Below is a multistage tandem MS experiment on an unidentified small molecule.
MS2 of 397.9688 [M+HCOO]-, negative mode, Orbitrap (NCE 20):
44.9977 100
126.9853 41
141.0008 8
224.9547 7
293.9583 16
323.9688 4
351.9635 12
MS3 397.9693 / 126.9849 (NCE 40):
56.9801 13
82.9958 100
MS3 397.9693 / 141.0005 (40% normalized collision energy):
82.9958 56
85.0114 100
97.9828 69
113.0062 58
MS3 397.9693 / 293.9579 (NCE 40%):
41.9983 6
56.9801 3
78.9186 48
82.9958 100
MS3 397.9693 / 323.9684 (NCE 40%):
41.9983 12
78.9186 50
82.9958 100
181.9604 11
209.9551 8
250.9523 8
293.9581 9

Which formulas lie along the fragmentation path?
C15H13BrNO5S-, minus C10H10BrNO3 gives C5H3O2S-
C15H13BrNO5S-, minus C9H8BrNO3 gives C6H5O2S-
C15H13BrNO5S-, minus C2H2O3 gives C13H11BrNO2S-
formula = C14H12BrNO3S
smiles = O=C(COC(=O)c1ccsc1)NCc1ccc(Br)cc1
